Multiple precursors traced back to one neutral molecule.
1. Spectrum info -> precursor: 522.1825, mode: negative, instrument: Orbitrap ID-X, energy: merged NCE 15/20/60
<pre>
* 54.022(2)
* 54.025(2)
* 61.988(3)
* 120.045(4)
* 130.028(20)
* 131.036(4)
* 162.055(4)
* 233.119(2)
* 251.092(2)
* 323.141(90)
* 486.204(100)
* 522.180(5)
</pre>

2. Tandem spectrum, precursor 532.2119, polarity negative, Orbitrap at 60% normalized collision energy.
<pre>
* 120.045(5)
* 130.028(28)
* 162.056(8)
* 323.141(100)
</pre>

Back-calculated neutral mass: 487.2131 from 522.1825 as [M+Cl]-; 487.2137 from 532.2119 as [M+HCOO]-.
Formula	C26H26FN7O2
Fragments	from the [M+Cl]- precursor, 486.204 C26H25FN7O2-; 131.036 C6H3N4-
Smiles	O=C(C=C)Nc1cccc(Oc2nc(Nc3ccc(N4CCN(C)CC4)c(F)c3)nc3[nH]ccc23)c1
Name	Avitinib
